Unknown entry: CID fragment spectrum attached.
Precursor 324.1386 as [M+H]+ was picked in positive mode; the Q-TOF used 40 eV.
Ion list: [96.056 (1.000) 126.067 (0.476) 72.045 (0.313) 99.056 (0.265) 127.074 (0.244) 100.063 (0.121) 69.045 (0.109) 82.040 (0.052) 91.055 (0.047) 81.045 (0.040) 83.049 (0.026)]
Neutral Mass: 323.1304
Formula: C15H21N3O3S
Smiles: CC(C)(C)c1ccccc1S(=O)(=O)Nc1cnn(CCO)c1
